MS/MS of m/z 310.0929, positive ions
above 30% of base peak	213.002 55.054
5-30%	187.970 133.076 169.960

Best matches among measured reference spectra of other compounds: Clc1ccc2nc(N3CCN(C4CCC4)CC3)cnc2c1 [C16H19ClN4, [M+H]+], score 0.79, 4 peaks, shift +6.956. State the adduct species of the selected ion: [M+H]+. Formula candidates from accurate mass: C15H19NO2S2 (-0.3 ppm), C9H18F3NO5S (-0.5 ppm), C8H16FN7OS2 (+4.7 ppm); 25 CHNOPSFCl formulas within 5 ppm. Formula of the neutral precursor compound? C15H19NO2S2. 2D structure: Cc1cc(C)c(C)c(S(=O)(=O)NCc2cccs2)c1C. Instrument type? Orbitrap ID-X. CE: NCE 60%.
